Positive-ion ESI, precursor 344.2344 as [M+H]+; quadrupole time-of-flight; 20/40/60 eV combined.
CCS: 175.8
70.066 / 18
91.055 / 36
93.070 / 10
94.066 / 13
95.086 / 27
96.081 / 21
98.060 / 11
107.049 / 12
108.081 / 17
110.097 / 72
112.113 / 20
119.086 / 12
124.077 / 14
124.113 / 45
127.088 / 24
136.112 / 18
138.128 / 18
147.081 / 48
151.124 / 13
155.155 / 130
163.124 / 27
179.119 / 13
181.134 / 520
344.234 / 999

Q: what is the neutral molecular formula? C20H29N3O2. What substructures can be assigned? tertiary amine, urea, benzene ring, piperidine. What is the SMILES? N1(C(=O)NCC2CCOc3ccccc32)CCCC2CN(C)CCC21.
